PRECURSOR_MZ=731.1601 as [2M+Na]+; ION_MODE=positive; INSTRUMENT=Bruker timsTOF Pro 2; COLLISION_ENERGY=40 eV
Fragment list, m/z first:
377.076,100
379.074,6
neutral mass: 354.0850
formula: C16H16F2N2O3S
